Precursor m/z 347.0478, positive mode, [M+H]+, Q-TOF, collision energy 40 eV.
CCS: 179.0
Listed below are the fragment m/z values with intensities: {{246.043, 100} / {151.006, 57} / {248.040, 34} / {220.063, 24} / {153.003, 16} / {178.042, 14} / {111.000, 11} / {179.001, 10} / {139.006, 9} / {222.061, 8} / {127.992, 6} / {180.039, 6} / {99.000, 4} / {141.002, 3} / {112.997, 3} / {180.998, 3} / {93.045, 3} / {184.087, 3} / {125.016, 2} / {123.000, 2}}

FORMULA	C14H11ClN6OS
SMILES	O=C(Nc1nncs1)c1nc(C2CC2)n(-c2ccccc2Cl)n1
